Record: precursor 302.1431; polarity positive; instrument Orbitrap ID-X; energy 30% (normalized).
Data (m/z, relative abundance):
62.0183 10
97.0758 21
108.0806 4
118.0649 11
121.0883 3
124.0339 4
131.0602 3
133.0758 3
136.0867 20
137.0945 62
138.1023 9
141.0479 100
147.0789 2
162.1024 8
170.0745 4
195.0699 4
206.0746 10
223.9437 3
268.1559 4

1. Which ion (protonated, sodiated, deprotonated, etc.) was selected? [M+H]+
2. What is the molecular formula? C15H19N5S
3. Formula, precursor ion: C15H20N5S+
4. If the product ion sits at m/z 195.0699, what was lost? C7H9N
5. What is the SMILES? Cc1ccc(NC(=S)NN(C)c2nc(C)cnc2C)cc1
